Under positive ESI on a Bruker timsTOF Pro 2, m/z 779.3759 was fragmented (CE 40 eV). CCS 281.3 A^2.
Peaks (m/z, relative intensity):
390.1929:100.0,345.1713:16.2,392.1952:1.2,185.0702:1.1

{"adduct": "[2M+H]+", "formula": "C22H23N5O2", "smiles": "c1(-n2nc(C(=O)Nc3ccc4c(c3)CN(CC(N)=O)CC4)cc2C)ccccc1"}
